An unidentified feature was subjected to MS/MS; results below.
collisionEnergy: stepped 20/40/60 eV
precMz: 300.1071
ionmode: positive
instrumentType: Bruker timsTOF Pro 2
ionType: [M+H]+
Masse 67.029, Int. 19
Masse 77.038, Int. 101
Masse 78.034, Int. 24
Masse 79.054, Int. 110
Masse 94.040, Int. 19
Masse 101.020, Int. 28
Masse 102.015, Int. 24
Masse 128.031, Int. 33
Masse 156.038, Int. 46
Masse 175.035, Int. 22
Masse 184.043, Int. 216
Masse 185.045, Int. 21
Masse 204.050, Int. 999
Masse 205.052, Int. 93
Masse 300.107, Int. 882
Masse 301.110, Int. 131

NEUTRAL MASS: 299.0994
PRECURSOR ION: C12H13F3N5O+
FRAGMENTS: 204.050 C6H5F3N5+; 184.043 C6H4F2N5+; 79.054 C6H7+; 77.038 C6H5+
FORMULA: C12H12F3N5O
RDBE: 8
GROUPS: alcohol; trifluoromethyl
SMILES: OCC1C=CC(Nc2ccc3nnc(C(F)(F)F)n3n2)C1
